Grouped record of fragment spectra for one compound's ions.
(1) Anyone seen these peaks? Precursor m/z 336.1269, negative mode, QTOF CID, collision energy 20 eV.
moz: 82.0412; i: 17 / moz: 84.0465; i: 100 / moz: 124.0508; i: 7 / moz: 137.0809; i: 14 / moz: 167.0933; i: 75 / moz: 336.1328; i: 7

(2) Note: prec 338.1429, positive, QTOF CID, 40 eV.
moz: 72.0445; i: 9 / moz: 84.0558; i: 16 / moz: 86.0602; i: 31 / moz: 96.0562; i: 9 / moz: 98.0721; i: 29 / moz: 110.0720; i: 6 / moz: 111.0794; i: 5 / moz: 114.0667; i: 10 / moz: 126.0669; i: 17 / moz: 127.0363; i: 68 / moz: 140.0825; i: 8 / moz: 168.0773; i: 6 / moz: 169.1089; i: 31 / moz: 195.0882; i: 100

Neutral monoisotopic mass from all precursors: 337.1342 from 336.1269 as [M-H]-; 337.1356 from 338.1429 as [M+H]+.
Q: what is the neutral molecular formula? C15H17F2N5O2. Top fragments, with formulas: from the [M+H]+ precursor, 195.0882 C8H11N4O2+, 169.1089 C7H13N4O+, 127.0363 C7H5F2+, 98.0721 C4H8N3+, 86.0602 C4H8NO+. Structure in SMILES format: Cn1cnnc1C1CN(C(=O)NCc2ccc(F)c(F)c2)CCO1.
